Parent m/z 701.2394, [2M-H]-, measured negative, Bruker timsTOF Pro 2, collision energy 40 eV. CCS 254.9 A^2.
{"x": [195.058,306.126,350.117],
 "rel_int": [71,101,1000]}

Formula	C18H22ClNO4
Precursor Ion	C36H43Cl2N2O8-
Smiles	O=C(O)C1CCCN(C(=O)C2(c3ccc(Cl)cc3)CCOCC2)C1
